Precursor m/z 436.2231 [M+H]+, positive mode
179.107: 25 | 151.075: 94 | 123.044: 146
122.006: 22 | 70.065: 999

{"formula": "C25H29N3O4", "smiles": "CCOc1ccc(CC(=O)N2CCCC2c2nc(-c3ccccc3C)no2)cc1OCC", "name": "2-(3,4-DIETHOXYPHENYL)-1-{2-[3-(2-METHYLPHENYL)-1,2,4-OXADIAZOL-5-YL]PYRROLIDIN-1-YL}ETHAN-1-ONE", "instrument": "Orbitrap ID-X", "collision_energy": "60% (normalized)"}
